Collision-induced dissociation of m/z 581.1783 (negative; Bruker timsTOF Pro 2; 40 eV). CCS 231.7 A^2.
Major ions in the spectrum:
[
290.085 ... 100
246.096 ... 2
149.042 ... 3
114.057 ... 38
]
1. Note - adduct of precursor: [2M-H]-
2. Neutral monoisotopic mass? 291.0929
3. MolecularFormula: C15H17NO3S
4. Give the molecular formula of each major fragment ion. 290.085 C15H16NO3S-, 149.042 C9H9S-, 114.057 C5H8NO2-
5. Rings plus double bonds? 8
6. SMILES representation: C1(C(=O)N2CCC(C(=O)O)C2)SCCc2ccccc21
7. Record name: 1-(3,4-dihydro-1H-2-benzothiopyran-1-carbonyl)pyrrolidine-3-carboxylic acid
